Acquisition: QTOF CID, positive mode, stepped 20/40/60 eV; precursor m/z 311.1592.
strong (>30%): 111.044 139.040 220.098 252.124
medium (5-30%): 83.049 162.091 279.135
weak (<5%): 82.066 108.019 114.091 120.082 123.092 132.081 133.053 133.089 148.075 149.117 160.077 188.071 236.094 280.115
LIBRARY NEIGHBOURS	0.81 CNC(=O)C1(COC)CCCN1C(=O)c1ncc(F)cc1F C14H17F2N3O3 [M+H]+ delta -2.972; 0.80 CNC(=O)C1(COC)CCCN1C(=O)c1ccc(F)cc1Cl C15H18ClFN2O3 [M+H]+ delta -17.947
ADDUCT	[M+H]+
FORMULA	C15H22N2O5
FRAGMENTS	279.135 C14H19N2O4+; 252.124 C13H18NO4+; 220.098 C12H14NO3+; 162.091 C10H12NO+; 139.040 C7H7O3+; 114.091 C6H12NO+; 111.044 C6H7O2+; 83.049 C5H7O+
GROUPS	amide, methoxy, pyrrolidine, furan
SMILES	C1CCN(C(=O)c2ccc(COC)o2)C1(COC)C(=O)NC
